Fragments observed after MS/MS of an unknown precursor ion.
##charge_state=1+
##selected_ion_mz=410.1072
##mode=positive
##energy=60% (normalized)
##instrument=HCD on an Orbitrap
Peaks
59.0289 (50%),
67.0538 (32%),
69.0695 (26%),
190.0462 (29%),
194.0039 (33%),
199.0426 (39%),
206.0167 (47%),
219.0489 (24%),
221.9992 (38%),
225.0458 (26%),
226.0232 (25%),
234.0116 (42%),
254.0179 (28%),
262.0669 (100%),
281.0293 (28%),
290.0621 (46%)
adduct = [M+H]+
formula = C19H18ClF2N3O3
name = Sitafloxacin
smiles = c1(=O)c(C(=O)O)cn(C2CC2F)c2c(Cl)c(N3CC(N)C4(CC4)C3)c(F)cc12
